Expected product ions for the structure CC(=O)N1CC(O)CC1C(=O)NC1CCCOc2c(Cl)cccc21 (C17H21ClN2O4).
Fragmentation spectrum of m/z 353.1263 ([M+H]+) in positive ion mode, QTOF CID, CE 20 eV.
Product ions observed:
Dominant (above 30% of base peak): m/z 181.042 [C10H10ClO+] 156.066 [C7H10NO3+] 128.071 [C6H10NO2+]
Intermediate (5-30%): m/z 173.092 [C7H13N2O3+] 353.128 [C17H22ClN2O4+] 86.060 [C4H8NO+] 146.072 145.065 [C10H9O+]
